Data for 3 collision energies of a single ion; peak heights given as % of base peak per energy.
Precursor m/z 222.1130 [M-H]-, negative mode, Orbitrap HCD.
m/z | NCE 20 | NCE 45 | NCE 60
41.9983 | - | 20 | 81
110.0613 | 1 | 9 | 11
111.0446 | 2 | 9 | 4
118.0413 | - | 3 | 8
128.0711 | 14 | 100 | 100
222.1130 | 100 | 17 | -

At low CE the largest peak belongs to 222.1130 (C12H16NO3-); by high CE, 128.0711 (C6H10NO2-) is largest.
Question: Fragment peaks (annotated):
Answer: 128.0711 C6H10NO2-, 110.0613 C6H8NO-, 41.9983 CNO-
Question: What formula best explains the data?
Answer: C12H17NO3
Question: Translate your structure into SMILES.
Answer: O=C(O)C1CCC(NC(=O)C2CC=CC2)C1
